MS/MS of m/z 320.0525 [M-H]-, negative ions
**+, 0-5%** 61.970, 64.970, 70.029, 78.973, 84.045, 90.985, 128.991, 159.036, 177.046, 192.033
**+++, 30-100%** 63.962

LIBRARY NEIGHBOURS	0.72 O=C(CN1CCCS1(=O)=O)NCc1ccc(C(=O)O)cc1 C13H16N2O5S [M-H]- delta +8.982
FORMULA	C13H17ClFNO3S
FRAGMENTS	64.970 HO2S-; 63.962 O2S-
SMILES	O=S(=O)(Cc1ccc(F)c(Cl)c1)NC1CCCOCC1
INSTRUMENT	Orbitrap ID-X
COLLISION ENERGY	NCE 45
